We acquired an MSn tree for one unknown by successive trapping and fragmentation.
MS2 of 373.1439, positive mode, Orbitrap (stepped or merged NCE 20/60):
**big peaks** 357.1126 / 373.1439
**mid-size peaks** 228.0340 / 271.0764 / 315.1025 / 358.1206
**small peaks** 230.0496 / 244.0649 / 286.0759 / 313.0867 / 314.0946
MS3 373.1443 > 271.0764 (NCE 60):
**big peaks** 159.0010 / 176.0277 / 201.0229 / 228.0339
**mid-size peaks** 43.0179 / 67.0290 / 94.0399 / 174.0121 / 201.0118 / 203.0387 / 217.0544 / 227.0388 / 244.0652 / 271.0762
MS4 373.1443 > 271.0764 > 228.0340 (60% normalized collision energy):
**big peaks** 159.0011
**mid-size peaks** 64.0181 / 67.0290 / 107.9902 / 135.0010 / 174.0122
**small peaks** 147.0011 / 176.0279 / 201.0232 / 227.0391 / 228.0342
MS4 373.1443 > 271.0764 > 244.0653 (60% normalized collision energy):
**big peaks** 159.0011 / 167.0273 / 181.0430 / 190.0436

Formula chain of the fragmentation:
C17H21N6O2S+ -(C5H10O2)-> C12H11N6S+ -(C2H5N)-> C10H6N5S+
C17H21N6O2S+ -(C5H10O2)-> C12H11N6S+ -(CHN)-> C11H10N5S+
- How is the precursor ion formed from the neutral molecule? [M+H]+
- Molecular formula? C17H20N6O2S
- Give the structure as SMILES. CC(C)(O)c1cc2nc(-c3cnc(N)nc3)nc(N3CCOCC3)c2s1
